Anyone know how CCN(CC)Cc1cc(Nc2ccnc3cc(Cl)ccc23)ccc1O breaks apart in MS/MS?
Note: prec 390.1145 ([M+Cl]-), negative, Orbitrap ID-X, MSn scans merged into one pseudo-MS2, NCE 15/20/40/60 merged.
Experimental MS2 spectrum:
+, 0-5%: 279.032 | ++, 5-30%: 246.079 245.071 244.063 | +++, 30-100%: 354.137 281.047
